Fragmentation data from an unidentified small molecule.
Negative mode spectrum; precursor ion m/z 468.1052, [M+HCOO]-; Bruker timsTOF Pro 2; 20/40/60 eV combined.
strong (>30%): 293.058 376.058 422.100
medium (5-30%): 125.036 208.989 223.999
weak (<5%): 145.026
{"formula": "C16H20F3N3O5S", "smiles": "CCOC(=O)NCC(=O)N1CCN(S(=O)(=O)c2cccc(C(F)(F)F)c2)CC1", "name": "ethyl N-(2-oxo-2-{4-[3-(trifluoromethyl)benzenesulfonyl]piperazin-1-yl}ethyl)carbamate"}
